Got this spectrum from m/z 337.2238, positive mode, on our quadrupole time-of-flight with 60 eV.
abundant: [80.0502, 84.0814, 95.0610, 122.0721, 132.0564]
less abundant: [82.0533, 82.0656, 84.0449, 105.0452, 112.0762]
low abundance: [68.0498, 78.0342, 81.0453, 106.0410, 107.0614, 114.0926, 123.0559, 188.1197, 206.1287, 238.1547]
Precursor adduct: [M+H]+. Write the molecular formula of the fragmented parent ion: C17H29N4O3+. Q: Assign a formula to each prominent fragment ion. 132.0564 C7H6N3+, 122.0721 C6H8N3+, 95.0610 C5H7N2+, 84.0814 C5H10N+, 84.0449 C4H6NO+, 82.0656 C5H8N+, 82.0533 C4H6N2+, 80.0502 C5H6N+. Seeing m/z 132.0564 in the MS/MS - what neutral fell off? C10H23NO3. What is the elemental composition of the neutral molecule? C17H28N4O3. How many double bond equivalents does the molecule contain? 6. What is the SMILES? COC1CC(C(=O)N2CCCC2)N(Cc2noc(C(C)(C)C)n2)C1.
